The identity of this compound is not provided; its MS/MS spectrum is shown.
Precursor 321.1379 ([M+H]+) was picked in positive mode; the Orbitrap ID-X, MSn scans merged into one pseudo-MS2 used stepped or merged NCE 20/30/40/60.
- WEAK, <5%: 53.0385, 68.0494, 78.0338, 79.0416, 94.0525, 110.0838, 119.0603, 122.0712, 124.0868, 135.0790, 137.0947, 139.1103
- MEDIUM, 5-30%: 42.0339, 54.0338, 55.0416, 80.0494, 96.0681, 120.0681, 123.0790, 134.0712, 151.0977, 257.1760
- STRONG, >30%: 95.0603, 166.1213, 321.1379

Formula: C15H20N4O2S
Smiles: Cc1nc(N(C)C)nc(C)c1NS(=O)(=O)Cc1ccccc1
